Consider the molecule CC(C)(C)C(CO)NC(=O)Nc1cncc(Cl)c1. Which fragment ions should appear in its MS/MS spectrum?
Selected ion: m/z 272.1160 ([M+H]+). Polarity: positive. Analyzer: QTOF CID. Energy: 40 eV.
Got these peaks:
mz  I(rel)
155.001  100
129.022  70
119.025  10
111.995  2
94.053  3
93.045  13
CCS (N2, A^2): 167.7
